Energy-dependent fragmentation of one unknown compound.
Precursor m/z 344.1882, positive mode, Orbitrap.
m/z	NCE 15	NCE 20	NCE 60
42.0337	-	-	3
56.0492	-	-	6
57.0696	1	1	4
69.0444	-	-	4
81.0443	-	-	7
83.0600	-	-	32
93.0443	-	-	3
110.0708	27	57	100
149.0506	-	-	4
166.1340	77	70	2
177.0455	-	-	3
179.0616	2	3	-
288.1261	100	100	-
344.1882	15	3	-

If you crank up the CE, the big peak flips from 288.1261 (C14H15FN5O+) to 110.0708 (C5H8N3+).
Adduct	[M+H]+
Fragments	288.1261 C14H15FN5O+; 166.1340 C9H16N3+; 110.0708 C5H8N3+
Formula	C18H22FN5O
Smiles	Cc1cc(-c2noc(C(C)Nc3cnn(C(C)(C)C)c3)n2)ccc1F
